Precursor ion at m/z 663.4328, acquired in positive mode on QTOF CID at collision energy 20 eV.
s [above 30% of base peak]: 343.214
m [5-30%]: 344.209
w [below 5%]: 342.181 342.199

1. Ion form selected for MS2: [2M+Na]+
2. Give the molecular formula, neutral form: C17H28N4O2
